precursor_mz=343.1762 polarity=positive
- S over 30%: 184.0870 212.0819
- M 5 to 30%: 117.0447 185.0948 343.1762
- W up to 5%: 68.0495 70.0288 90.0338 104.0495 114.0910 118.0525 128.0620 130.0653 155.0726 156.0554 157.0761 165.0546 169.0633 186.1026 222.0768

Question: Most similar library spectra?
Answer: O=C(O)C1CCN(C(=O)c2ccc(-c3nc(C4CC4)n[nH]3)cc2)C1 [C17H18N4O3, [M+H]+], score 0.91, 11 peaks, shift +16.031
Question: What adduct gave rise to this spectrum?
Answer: [M+H]+
Question: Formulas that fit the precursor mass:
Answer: C16H24F2N4S (-0.1 ppm), C18H22N4O3 (-0.8 ppm), C17H26O7 (+3.1 ppm); 24 CHNOPSFCl formulas within 5 ppm
Question: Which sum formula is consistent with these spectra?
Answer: C18H22N4O3
Question: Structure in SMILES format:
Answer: O=C(c1ccc(-c2n[nH]c(C3CC3)n2)cc1)N1CCOCC1CCO
Question: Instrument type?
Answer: Orbitrap ID-X
Question: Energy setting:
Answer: merged NCE 20/30/45/60
